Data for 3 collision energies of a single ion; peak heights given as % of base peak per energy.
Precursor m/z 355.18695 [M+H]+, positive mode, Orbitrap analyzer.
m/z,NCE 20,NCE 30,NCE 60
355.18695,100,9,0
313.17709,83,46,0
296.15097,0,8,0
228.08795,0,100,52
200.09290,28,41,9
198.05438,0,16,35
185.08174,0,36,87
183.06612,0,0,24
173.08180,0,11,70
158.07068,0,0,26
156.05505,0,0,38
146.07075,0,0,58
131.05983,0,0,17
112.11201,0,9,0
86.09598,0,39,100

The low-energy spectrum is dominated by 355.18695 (C18H23N6O2+), the high-energy spectrum by 86.09598 (C5H12N+).
FRAGMENTS	313.17709 C16H21N6O+; 228.08795 C11H10N5O+; 200.09290 C10H10N5+; 158.07068 C9H8N3+; 156.05505 C9H6N3+; 146.07075 C8H8N3+; 131.05983 C8H7N2+; 86.09598 C5H12N+
FORMULA	C18H22N6O2
SMILES	CC(=O)NC(CC(C)C)c1nc(Cc2nncn2-c2ccccc2)no1
